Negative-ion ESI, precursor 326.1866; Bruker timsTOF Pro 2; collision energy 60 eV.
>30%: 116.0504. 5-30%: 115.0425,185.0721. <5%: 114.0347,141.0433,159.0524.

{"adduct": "[M-H]-", "formula": "C19H25N3O2", "smiles": "O=C(NC1CCN(CC2CCOC2)CC1)c1ccc2[nH]ccc2c1", "name": "N-{1-[(oxolan-3-yl)methyl]piperidin-4-yl}-1H-indole-5-carboxamide"}
